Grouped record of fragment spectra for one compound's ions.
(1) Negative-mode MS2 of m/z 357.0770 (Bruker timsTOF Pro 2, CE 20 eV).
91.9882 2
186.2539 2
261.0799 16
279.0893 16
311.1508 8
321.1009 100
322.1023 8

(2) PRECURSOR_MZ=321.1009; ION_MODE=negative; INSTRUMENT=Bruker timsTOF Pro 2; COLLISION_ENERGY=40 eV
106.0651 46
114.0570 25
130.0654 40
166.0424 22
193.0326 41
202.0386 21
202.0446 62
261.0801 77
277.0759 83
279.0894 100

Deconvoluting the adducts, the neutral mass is 322.1076 from 357.0770 as [M+Cl]-, 322.1082 from 321.1009 as [M-H]-.
{"formula": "C16H19ClN2O3", "fragments": "from the [M+Cl]- precursor, 321.1009 C16H18ClN2O3-; 279.0893 C14H16ClN2O2-; 261.0799 C14H14ClN2O-", "smiles": "CC(=O)N1CC(O)CC1C(=O)NC1(c2cccc(Cl)c2)CC1", "name": "(2R,4R)-1-acetyl-N-[1-(3-chlorophenyl)cyclopropyl]-4-hydroxypyrrolidine-2-carboxamide"}
